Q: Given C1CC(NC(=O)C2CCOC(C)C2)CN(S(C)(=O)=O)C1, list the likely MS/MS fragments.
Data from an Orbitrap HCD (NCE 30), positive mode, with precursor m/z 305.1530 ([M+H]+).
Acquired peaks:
162.0583:1.00 179.0849:0.89 127.0752:0.58 305.1532:0.35 81.0697:0.17 55.0541:0.11 99.0803:0.06 43.0178:0.05
